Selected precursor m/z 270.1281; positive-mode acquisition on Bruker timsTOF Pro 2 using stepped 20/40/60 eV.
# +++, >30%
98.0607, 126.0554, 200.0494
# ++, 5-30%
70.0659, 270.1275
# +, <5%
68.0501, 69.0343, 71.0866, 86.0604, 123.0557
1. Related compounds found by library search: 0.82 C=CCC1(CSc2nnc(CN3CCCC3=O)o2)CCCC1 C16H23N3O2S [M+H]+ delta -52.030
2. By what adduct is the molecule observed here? [M+H]+
3. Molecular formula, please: C12H19N3O2S
4. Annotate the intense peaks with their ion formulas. 200.0494 C7H10N3O2S+, 98.0607 C5H8NO+, 70.0659 C4H8N+
5. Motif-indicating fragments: 70.0659 = pyrrolinium (proline/pyrrolidine immonium)
6. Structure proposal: CC(C)C(C)Sc1nnc(CN2CCCC2=O)o1
